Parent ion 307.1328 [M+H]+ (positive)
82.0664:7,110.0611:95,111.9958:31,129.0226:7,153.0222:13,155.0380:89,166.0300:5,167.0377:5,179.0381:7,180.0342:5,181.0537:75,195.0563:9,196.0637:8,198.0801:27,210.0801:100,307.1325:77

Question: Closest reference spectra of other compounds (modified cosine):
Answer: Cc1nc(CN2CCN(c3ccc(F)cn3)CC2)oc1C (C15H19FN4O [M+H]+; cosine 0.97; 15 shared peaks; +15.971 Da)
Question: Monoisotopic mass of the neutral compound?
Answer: 306.1247
Question: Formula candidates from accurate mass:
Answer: C10H16F2N6O3 (+1.1 ppm), C15H19ClN4O (+2.6 ppm), C15H21F3OS (-3.3 ppm), C9H20F2N2O7 (+5.4 ppm), C13H23O6P (+7.5 ppm); 42 CHNOPSFCl formulas within 10 ppm
Question: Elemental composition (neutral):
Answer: C15H19ClN4O
Question: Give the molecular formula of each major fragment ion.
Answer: 210.0801 C10H13ClN3+; 198.0801 C9H13ClN3+; 196.0637 C9H11ClN3+; 181.0537 C9H10ClN2+; 155.0380 C7H8ClN2+; 153.0222 C7H6ClN2+; 111.9958 C5H3ClN+; 110.0611 C6H8NO+
Question: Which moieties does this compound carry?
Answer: tertiary amine; pyridine; piperazine; aryl chloride
Question: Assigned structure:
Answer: Cc1nc(CN2CCN(c3ccc(Cl)cn3)CC2)oc1C
Question: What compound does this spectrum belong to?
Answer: 1-(5-chloropyridin-2-yl)-4-[(4,5-dimethyl-1,3-oxazol-2-yl)methyl]piperazine
Question: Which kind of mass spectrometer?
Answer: Bruker timsTOF Pro 2
Question: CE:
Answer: 20/40/60 eV combined
Question: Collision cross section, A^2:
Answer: 174.2
